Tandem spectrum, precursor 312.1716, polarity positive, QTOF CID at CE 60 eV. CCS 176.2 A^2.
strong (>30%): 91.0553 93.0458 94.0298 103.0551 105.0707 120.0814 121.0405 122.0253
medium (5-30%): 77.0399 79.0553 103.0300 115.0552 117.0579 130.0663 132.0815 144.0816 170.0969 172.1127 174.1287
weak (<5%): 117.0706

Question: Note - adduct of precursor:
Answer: [M+H]+
Question: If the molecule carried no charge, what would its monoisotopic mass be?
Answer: 311.1634
Question: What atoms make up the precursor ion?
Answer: C18H22N3O2+
Question: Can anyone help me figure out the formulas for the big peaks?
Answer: 122.0253 C6H4NO2+, 121.0405 C6H5N2O+, 105.0707 C8H9+, 103.0551 C8H7+, 94.0298 C5H4NO+
Question: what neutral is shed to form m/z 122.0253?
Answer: C12H18N2
Question: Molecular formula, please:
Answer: C18H21N3O2
Question: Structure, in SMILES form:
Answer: O=C(NC(CN1CCCC1)c1ccccc1)c1cccnc1O
